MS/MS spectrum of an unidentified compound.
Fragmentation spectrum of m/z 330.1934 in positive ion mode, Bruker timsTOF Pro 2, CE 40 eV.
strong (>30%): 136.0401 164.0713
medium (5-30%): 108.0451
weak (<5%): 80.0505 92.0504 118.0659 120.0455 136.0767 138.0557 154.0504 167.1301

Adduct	[M+H]+
Neutral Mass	329.1852
Precursor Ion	C17H24N5O2+
Fragments	164.0713 C9H10NO2+, 136.0401 C7H6NO2+, 120.0455 C7H6NO+, 108.0451 C6H6NO+
Formula	C17H23N5O2
Rdbe	9
Groups	amide, pyridine, piperidine
Smiles	CCOc1nc(C)ccc1C(=O)N1CCCC(Cn2cncn2)C1
